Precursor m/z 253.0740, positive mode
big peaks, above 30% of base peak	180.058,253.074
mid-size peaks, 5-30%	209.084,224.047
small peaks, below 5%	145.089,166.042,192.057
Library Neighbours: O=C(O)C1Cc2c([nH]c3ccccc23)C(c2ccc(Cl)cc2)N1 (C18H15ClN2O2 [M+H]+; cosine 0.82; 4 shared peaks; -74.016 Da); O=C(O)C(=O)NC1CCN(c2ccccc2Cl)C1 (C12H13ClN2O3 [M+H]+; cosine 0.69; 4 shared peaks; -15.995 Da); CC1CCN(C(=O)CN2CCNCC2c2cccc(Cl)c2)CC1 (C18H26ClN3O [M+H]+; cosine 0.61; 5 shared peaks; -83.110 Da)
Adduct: [M+H]+
Formula: C12H13ClN2O2
Fragments: 224.047 C11H11ClNO2+; 209.084 C11H14ClN2+; 180.058 C10H11ClN+
Smiles: O=C1Nc2ccc(Cl)cc2C2(CCNCC2)O1
Instrument: Orbitrap ID-X
Collision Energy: 20% (normalized)
